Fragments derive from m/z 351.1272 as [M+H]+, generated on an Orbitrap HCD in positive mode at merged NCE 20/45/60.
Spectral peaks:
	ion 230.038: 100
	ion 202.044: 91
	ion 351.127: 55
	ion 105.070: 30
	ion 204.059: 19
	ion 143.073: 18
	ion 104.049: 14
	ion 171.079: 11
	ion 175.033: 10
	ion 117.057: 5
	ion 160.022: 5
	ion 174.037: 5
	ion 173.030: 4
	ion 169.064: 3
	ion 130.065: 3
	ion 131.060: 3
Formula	C19H18N4OS
Smiles	c1cc(CNC(=O)CSc2ccc(-c3ccncc3)nn2)ccc1C
